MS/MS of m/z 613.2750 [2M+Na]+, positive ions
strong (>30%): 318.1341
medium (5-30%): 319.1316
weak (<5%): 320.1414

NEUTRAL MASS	295.1433
FORMULA	C16H17N5O
INSTRUMENT	Bruker timsTOF Pro 2
COLLISION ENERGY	20 eV
CCS	248.5
